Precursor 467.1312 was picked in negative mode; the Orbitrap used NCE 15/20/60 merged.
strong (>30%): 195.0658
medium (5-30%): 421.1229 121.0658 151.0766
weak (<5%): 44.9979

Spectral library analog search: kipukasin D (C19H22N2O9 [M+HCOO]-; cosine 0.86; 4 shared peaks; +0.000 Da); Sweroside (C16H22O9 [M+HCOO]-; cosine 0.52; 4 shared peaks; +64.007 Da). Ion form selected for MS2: [M+HCOO]-. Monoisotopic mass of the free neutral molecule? 422.1325. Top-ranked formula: C19H22N2O9. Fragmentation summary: 421.1229 C19H21N2O9-, 195.0658 C10H11O4-, 121.0658 C8H9O-. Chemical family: Pyrimidine nucleosides. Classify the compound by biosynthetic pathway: Carbohydrates / Nucleosides. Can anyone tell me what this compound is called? kipukasin E. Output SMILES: COc1cc(C)c(C(=O)OC2C(O)C(CO)OC2n2ccc(=O)[nH]c2=O)c(OC)c1. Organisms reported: Aspergillus versicolor.
